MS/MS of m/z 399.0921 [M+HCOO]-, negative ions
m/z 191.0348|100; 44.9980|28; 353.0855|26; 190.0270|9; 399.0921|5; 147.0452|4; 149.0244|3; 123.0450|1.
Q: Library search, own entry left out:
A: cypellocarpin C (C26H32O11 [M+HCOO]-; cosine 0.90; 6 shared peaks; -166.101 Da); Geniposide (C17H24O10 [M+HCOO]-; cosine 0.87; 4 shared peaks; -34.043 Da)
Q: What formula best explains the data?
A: C16H18O9
Q: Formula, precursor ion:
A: C17H19O11-
Q: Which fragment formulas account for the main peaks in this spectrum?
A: 191.0348 C10H7O4-, 190.0270 C10H6O4-, 44.9980 CHO2-
Q: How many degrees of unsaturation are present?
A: 8
Q: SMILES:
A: O(c1cc(O)c2c(=O)cc(C)oc2c1)C1OC(CO)C(O)C(O)C1O
Q: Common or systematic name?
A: Undulatoside A
Q: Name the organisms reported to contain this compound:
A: Sinoadina racemosa, Pancratium biflorum, Helichrysum arenarium
Q: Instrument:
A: Orbitrap ID-X
Q: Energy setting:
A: stepped or merged NCE 15/20/60
